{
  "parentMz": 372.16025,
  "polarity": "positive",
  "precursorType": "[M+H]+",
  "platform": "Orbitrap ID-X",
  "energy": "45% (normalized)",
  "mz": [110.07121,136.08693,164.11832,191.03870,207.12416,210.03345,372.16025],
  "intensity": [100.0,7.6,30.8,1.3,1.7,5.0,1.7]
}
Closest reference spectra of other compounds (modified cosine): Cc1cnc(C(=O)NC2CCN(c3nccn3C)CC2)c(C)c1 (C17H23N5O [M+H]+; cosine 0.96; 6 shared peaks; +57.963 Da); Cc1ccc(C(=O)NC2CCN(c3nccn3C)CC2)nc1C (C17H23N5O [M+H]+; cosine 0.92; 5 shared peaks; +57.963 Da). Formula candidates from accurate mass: C17H21N7OS (+0.4 ppm), C18H27Cl2N3O (-0.4 ppm), C14H19F6N5 (-4.0 ppm); 38 CHNOPSFCl formulas within 5 ppm. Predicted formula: C17H21N7OS. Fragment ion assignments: 164.11832 C9H14N3+, 136.08693 C7H10N3+, 110.07121 C5H8N3+. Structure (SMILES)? Cn1cc(-c2nc(C(=O)NC3CCN(c4nccn4C)CC3)cs2)cn1.
